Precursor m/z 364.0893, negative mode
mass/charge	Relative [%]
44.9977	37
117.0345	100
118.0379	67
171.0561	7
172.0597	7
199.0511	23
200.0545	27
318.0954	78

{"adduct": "[M+Cl]-", "candidate_formulas": "C17H19N3O2S (+0.3 ppm), C17H16F5N (-1.2 ppm), C16H21ClFNO3 (+1.5 ppm), C14H23ClF3NS (+2.2 ppm), C12H20ClN7S (+2.9 ppm); 27 CHNOPSFCl formulas within 5 ppm", "formula": "C17H19N3O2S", "precursor_ion": "C17H19ClN3O2S-", "fragments": "199.0511 C11H7N2O2-; 171.0561 C10H7N2O-", "smiles": "Cn1cc(C(O)CNC(=O)NCc2cccs2)c2ccccc21", "instrument": "Orbitrap ID-X, MSn scans merged into one pseudo-MS2", "collision_energy": "NCE 15/20/40/60 merged"}
